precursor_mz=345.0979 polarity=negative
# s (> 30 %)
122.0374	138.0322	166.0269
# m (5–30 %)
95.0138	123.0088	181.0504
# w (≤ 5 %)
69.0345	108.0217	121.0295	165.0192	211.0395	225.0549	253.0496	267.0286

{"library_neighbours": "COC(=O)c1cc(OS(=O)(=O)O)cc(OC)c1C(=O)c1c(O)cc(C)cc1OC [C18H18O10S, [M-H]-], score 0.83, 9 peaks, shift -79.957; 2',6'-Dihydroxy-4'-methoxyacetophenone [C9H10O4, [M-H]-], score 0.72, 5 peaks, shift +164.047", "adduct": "[M-H]-", "formula": "C18H18O7", "precursor_ion": "C18H17O7-", "fragments": "181.0504 C9H9O4-; 166.0269 C8H6O4-; 138.0322 C7H6O3-; 122.0374 C7H6O2-", "class": "Benzophenones", "name": "Monomethylsulochrin", "smiles": "COC(=O)c1cc(O)cc(OC)c1C(=O)c1c(O)cc(C)cc1OC", "instrument": "Orbitrap ID-X", "collision_energy": "NCE 60%"}
